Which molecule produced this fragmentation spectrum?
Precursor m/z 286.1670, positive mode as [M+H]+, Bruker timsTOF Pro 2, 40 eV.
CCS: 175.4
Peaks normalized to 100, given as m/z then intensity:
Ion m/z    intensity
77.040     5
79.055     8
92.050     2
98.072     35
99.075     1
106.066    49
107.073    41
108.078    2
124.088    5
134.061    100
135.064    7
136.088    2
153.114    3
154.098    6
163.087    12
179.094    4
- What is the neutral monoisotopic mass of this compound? 285.1590
- Main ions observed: 134.061 C8H8NO+; 107.073 C7H9N+; 106.066 C7H8N+
- What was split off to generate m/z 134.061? C7H12N4
- Empirical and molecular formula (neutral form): C15H19N5O
- Rings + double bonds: 9
- Canonical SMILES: C(C(=O)N1CC(n2nc(C)nc2C)C1)c1ccc(C)nc1
- Which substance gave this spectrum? 1-[3-(3,5-dimethyl-1H-1,2,4-triazol-1-yl)azetidin-1-yl]-2-(6-methylpyridin-3-yl)ethan-1-one
